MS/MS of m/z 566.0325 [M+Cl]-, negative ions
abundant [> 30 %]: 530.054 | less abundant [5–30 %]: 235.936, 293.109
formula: C21H21F3IN3O2
precursor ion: C21H21ClF3IN3O2-
fragments: 530.054 C21H20F3IN3O2-
class: Benzoic acids and derivatives
smiles: Fc1cc(I)ccc1Nc1c(C(=O)N2CC(O)(C3CCCCN3)C2)ccc(F)c1F
name: Cobimetinib
instrument: Orbitrap ID-X
collision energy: 15% (normalized)
